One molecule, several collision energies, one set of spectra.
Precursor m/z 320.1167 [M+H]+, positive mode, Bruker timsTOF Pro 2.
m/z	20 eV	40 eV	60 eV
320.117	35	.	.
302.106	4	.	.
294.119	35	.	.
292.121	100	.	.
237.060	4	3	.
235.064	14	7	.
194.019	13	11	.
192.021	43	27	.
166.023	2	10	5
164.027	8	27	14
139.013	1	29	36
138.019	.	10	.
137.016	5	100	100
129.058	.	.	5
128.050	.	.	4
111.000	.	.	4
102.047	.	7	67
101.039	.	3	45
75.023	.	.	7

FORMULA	C16H18ClN3O2
SMILES	CC1(C)C(=O)NCCN1Cc1coc(-c2cccc(Cl)c2)n1
NAME	4-{[2-(3-chlorophenyl)-1,3-oxazol-4-yl]methyl}-3,3-dimethylpiperazin-2-one
